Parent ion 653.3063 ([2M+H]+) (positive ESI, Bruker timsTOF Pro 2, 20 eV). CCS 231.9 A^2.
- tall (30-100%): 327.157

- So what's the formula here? C16H18N6O2
